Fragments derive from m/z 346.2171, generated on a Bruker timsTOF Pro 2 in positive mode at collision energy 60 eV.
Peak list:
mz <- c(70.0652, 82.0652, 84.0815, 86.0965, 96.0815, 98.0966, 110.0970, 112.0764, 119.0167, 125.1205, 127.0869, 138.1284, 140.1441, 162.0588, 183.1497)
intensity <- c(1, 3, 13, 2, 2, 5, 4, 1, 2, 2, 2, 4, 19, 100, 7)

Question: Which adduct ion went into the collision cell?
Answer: [M+H]+
Question: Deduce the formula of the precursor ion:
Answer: C16H32N3O3S+
Question: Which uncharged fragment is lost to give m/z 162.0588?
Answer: C10H20N2O
Question: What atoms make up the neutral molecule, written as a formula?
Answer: C16H31N3O3S
Question: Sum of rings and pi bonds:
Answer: 3
Question: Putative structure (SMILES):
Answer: O=S1(=O)CCC(N(C)CC(=O)NC2CCN(CC(C)C)CC2)C1
